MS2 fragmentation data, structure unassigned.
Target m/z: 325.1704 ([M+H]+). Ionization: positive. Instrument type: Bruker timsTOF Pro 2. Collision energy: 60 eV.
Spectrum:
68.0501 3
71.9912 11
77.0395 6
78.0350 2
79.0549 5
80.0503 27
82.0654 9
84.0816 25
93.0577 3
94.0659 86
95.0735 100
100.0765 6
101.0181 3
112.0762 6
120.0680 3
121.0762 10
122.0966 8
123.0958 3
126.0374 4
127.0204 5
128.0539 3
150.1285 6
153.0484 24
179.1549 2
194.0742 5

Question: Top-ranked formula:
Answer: C15H24N4O2S
Question: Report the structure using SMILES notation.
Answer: COCc1nsc(N2CCC(CN3CCCCC3=O)CC2)n1
